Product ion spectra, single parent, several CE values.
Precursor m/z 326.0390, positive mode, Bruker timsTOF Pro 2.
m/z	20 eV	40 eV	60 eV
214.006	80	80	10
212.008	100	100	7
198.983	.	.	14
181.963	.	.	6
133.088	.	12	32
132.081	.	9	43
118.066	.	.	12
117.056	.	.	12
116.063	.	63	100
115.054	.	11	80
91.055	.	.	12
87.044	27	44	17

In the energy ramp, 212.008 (C9H11BrN+) starts as the base peak and 116.063 (C9H8+) ends as it.
Adduct: [M+H]+
Fragments: 212.008 C9H11BrN+; 133.088 C9H11N+; 132.081 C9H10N+; 118.066 C8H8N+; 117.056 C5H9O3+; 116.063 C9H8+; 115.054 C9H7+; 87.044 C4H7O2+
Formula: C14H16BrNO3
Smiles: O=C(NC1(c2cccc(Br)c2)CC1)C1COCCO1
